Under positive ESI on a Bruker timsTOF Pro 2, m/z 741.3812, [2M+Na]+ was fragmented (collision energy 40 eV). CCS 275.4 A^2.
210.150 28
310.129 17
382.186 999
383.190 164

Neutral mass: 359.1957
Deduce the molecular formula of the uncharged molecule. C18H25N5O3
Top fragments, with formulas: 382.186 C18H25N5NaO3+
Annotated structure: CCOC1CC1C(=O)N1CCCCCC1c1noc(-c2cnn(C)c2)n1
